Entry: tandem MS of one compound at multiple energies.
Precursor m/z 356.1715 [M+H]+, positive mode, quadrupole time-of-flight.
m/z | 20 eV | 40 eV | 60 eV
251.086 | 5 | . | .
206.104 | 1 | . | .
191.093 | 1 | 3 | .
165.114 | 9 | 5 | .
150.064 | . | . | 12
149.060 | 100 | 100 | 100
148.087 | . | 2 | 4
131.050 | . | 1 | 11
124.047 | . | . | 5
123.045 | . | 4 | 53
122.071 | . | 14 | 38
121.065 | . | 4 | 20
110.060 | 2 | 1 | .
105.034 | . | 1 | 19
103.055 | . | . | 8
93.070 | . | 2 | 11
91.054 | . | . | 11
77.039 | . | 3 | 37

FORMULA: C18H21N5O3
SMILES: O=C(NCc1ccc2c(c1)OCCO2)N1CCN(c2ncccn2)CC1
NAME: N-[(2,3-dihydro-1,4-benzodioxin-6-yl)methyl]-4-(pyrimidin-2-yl)piperazine-1-carboxamide
